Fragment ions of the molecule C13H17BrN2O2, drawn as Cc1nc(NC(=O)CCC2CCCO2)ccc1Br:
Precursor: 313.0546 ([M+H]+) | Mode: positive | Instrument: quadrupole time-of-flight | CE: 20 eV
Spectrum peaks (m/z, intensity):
313.055: 438 (C13H18BrN2O2+) | 186.987: 169 (C6H8BrN2+) | 127.076: 1000 (C7H11O2+) | 109.066: 38 (C7H9O+) | 85.030: 70 (C4H5O2+) | 81.071: 32 (C6H9+)
Collision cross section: 160.7
